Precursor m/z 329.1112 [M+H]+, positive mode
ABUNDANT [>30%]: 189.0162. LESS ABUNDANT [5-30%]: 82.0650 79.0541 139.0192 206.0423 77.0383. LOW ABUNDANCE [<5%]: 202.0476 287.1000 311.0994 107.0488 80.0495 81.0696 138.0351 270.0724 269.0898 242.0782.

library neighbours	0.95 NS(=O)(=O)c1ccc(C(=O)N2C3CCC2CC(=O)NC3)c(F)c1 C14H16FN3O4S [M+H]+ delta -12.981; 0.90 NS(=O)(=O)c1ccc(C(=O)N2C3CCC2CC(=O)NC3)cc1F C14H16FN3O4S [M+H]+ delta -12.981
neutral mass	328.1035
formula	C15H15F3N2O3
fragments	287.1000 C13H14F3N2O2+; 206.0423 C8H7F3NO2+; 202.0476 C9H7F3NO+; 189.0162 C8H4F3O2+; 139.0192 C7H4FO2+; 82.0650 C5H8N+; 79.0541 C6H7+; 77.0383 C6H5+
name	9-[5-(difluoromethoxy)-2-fluorobenzoyl]-3,9-diazabicyclo[4.2.1]nonan-4-one
smiles	O=C1CC2CCC(CN1)N2C(=O)c1cc(OC(F)F)ccc1F
instrument	Bruker timsTOF Pro 2
collision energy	40 eV
ccs	169.8
